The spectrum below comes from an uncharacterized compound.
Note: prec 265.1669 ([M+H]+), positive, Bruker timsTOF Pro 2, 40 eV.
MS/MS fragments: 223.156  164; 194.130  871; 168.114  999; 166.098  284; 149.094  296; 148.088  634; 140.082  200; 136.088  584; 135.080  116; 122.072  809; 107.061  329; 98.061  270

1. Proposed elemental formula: C13H20N4O2
2. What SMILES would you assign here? CCOCc1nc(C)cc(N2CCNC(=O)CC2)n1
